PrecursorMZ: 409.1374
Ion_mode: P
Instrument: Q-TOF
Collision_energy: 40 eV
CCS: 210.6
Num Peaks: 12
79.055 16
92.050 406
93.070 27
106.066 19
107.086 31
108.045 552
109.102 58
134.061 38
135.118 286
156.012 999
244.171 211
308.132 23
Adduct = [M+H]+
Candidate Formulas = C21H23F2O4P (-0.2 ppm), C18H21F5N2OS (+1.6 ppm), C18H24N4O3S2 (+2.8 ppm), C13H30FN2O5PS2 (-4.1 ppm); 191 CHNOPSFCl formulas within 10 ppm
Formula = C18H24N4O3S2
Precursor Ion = C18H25N4O3S2+
Smiles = c1(NS(=O)(=O)c2ccc(NC(=O)CC(C)C3CCCCC3)cc2)nncs1
